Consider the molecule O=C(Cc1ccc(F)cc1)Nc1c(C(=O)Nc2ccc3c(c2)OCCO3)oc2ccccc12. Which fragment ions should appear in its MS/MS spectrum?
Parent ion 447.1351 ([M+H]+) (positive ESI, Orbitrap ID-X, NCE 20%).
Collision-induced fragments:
152.0705 (700, C8H10NO2+), 160.0393 (124, C9H6NO2+), 270.0926 (42, C16H13FNO2+), 296.0719 (999, C17H11FNO3+), 311.1028 (564, C17H15N2O4+), 447.1349 (21, C25H20FN2O5+)
